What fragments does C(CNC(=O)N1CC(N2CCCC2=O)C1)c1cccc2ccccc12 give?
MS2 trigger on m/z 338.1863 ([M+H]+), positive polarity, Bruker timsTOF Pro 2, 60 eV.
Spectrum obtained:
Mass & Abundance & Annotation \\
69.034 & 23 & C4H5O+ \\
70.066 & 13 & C4H8N+ \\
77.039 & 12 & C6H5+ \\
79.054 & 12 & C6H7+ \\
86.061 & 48 & C4H8NO+ \\
96.081 & 54 & C6H10N+ \\
98.060 & 16 & C5H8NO+ \\
112.076 & 13 & C6H10NO+ \\
115.055 & 28 &  \\
124.076 & 65 & C7H10NO+ \\
127.054 & 32 & C10H7+ \\
128.062 & 29 & C10H8+ \\
129.070 & 34 & C10H9+ \\
141.103 & 19 & C7H13N2O+ \\
152.063 & 11 & C12H8+ \\
153.070 & 69 & C12H9+ \\
154.077 & 42 & C12H10+ \\
155.086 & 100 & C12H11+ \\
167.082 & 10 & C8H11N2O2+ \\
CCS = 175.9
